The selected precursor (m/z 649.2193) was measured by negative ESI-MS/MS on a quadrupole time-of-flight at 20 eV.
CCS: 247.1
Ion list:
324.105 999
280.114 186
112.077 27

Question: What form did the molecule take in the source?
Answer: [2M-H]-
Question: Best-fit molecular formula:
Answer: C16H17F2NO4
Question: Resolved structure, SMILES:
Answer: O=C(O)C1(C(=O)NC2COc3c(F)cc(F)cc3C2)CCCC1
